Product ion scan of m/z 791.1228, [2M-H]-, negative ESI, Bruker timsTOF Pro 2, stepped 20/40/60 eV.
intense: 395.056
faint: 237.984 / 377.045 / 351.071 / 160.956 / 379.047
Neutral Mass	396.0644
Formula	C18H18Cl2N2O4
Fragments	237.984 C11H6Cl2NO-, 160.956 C6H3Cl2O-
Rdbe	10
Smiles	O(c1ccc(C(=O)NC(C)(C)CCC(=O)O)cn1)c1cccc(Cl)c1Cl
